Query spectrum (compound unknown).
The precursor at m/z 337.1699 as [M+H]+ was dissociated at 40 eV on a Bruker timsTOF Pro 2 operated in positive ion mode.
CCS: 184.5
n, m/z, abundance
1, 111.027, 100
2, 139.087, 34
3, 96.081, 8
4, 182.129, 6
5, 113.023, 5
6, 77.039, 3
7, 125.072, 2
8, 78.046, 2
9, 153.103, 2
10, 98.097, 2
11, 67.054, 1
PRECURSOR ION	C16H25N4O2S+
FRAGMENTS	182.129 C9H16N3O+, 139.087 C7H11N2O+, 111.027 C6H7S+, 96.081 C6H10N+
FORMULA	C16H24N4O2S
RDBE	7
NAME	N-[(5-methylthiophen-2-yl)methyl]-2-[4-(2-oxoimidazolidin-1-yl)piperidin-1-yl]acetamide
SMILES	Cc1ccc(CNC(=O)CN2CCC(N3CCNC3=O)CC2)s1
